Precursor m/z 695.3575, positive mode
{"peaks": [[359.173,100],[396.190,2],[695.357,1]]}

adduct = [2M+Na]+
formula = C21H24N2O2
instrument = Bruker timsTOF Pro 2
collision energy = 20 eV
ccs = 266.8
